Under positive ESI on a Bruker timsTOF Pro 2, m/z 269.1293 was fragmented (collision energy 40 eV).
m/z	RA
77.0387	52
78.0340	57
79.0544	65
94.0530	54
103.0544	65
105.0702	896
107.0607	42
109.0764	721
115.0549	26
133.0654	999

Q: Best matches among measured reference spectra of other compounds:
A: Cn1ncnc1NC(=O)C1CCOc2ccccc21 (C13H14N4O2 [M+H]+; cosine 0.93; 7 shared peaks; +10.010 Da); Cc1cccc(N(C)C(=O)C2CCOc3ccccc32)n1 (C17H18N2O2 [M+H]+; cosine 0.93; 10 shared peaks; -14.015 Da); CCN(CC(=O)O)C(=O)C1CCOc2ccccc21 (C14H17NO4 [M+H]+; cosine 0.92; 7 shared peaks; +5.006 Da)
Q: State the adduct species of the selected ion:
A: [M+H]+
Q: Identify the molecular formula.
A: C16H16N2O2
Q: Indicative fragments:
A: 77.0387 = phenyl
Q: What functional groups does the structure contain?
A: amide, benzene ring, pyridine
Q: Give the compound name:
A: N-methyl-N-(pyridin-2-yl)-3,4-dihydro-2H-1-benzopyran-4-carboxamide
Q: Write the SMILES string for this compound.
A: CN(C(=O)C1CCOc2ccccc21)c1ccccn1
